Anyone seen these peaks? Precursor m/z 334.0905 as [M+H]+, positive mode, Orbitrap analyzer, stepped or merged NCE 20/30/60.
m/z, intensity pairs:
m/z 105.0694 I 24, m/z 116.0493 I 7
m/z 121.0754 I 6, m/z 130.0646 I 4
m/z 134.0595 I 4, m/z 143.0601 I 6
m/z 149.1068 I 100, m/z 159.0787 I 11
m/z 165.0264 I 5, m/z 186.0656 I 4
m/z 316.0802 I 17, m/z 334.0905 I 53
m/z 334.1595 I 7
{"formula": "C15H10F3N5O", "precursor_ion": "C15H11F3N5O+", "fragments": "316.0802 C15H9F3N5+, 186.0656 C10H8N3O+, 159.0787 C9H9N3+, 143.0601 C9H7N2+", "smiles": "O=C(Nc1ccc(-c2ccn[nH]2)cc1)c1nccc(C(F)(F)F)n1"}
